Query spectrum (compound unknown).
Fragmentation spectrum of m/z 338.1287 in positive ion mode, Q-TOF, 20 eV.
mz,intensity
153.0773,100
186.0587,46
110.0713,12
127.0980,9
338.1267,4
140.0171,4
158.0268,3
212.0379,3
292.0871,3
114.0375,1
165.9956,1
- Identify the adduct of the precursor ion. [M+H]+
- What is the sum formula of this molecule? C14H19N5O3S
- Tentative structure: CCOC(=O)c1sc(NC(=O)NCCCc2nc[nH]n2)cc1C
